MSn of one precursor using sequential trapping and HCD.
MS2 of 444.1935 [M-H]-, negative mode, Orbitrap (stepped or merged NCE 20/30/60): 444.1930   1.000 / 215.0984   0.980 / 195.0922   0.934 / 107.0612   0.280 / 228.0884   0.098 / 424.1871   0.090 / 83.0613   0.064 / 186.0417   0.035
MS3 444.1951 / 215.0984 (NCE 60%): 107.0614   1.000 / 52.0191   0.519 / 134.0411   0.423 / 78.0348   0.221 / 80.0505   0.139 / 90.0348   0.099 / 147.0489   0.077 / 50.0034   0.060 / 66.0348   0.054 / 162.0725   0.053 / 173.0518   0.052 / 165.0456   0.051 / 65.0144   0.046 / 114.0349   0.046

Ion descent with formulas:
C24H23FN7O-, minus C11H11N5O gives C13H12FN2-
Q: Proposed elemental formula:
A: C24H24FN7O
Q: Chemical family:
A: Azoles / Imidazoles
Q: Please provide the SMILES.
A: Cc1cc(F)c(C(=O)Nc2cccc(-c3nncn3C(C)C)n2)cc1-n1cnc(C2CC2)c1
Q: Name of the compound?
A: Selonsertib
